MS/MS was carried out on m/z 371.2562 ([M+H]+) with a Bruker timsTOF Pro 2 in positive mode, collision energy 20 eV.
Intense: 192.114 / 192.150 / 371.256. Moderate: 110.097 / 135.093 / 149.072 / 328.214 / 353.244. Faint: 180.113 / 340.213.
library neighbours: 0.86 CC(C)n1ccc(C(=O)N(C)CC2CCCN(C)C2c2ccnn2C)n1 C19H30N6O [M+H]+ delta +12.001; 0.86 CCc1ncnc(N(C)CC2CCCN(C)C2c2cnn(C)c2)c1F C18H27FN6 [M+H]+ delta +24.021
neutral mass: 370.2481
candidate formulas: C17H31FN6O2 (-0.9 ppm), C20H30N6O (+2.2 ppm), C15H30F4N6 (+5.7 ppm), C22H39ClS (+7.6 ppm), C12H31FN8O4 (+10.0 ppm); 28 CHNOPSFCl formulas within 10 ppm
formula: C20H30N6O
smiles: CN(CC1CCCN(C)C1c1cnn(C)c1)C(=O)c1ccc(N(C)C)cn1
